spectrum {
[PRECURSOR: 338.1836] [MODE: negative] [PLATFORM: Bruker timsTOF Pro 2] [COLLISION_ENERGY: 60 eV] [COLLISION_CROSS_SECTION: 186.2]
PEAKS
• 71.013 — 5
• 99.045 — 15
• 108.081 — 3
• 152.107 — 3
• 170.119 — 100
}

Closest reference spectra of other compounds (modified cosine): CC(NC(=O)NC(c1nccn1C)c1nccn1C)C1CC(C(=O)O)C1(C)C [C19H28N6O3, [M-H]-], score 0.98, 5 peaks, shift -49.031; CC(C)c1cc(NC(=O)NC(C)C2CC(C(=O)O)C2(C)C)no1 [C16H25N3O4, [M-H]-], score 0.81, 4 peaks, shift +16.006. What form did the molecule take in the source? [M-H]-. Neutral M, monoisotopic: 339.1907. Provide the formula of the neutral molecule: C15H25N5O4. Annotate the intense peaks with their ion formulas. 170.119 C9H16NO2-; 99.045 C5H7O2-; 71.013 C3H3O2-. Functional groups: carboxylic acid, urea. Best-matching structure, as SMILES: CC(NC(=O)NCc1nc(N(C)C)no1)C1CC(C(=O)O)C1(C)C.
